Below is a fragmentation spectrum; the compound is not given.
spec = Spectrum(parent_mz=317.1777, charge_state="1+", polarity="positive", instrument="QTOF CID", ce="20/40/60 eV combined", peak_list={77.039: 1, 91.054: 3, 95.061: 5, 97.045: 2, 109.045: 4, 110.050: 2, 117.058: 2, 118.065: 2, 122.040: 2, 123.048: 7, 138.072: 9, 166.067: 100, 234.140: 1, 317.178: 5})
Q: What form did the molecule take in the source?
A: [M+H]+
Q: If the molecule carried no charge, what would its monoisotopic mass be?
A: 316.1699
Q: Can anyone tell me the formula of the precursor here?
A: C17H22FN4O+
Q: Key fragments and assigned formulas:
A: 166.067 C9H9FNO+; 138.072 C8H9FN+; 123.048 C7H6FN+; 109.045 C7H6F+; 95.061 C5H7N2+
Q: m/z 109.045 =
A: C7H6F+
Q: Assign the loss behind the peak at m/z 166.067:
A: C8H13N3
Q: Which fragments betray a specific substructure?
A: 109.045 = fluorobenzyl
Q: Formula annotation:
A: C17H21FN4O
Q: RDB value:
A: 9
Q: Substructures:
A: amide; aniline nitrogen; benzene ring; imidazole; aryl fluoride
Q: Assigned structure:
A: CN(C)c1ccc(C(=O)N(Cc2nccn2C)C2CC2)cc1F
